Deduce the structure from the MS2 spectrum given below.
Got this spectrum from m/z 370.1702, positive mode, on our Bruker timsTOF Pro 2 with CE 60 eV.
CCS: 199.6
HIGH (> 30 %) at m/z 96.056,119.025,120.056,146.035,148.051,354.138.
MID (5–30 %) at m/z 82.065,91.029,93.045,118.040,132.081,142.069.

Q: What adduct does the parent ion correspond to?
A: [M+H]+
Q: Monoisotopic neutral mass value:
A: 369.1623
Q: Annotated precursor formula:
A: C19H24N5OS+
Q: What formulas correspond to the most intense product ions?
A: 148.051 C7H6N3O+; 146.035 C7H4N3O+; 120.056 C6H6N3+
Q: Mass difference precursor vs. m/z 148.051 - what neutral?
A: C12H18N2S
Q: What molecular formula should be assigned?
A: C19H23N5OS
Q: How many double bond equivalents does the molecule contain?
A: 11
Q: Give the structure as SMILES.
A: s1cc(C(C)(C)C)nc1C1CCN(C(=O)c2ccc3nncn3c2)CC1
